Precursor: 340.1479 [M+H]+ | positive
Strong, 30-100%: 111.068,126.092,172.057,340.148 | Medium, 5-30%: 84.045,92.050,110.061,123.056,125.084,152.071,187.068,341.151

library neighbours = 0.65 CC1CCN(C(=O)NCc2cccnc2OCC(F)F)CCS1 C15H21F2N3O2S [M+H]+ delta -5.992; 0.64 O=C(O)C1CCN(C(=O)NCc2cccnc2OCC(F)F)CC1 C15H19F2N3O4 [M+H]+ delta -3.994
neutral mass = 339.1394
formula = C16H19F2N3O3
groups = amide; pyridine
smiles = Cc1nc(C(C)C)oc1C(=O)NCc1cccnc1OCC(F)F
name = N-{[2-(2,2-difluoroethoxy)pyridin-3-yl]methyl}-4-methyl-2-(propan-2-yl)-1,3-oxazole-5-carboxamide
instrument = Bruker timsTOF Pro 2
collision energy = 40 eV
ccs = 178.5
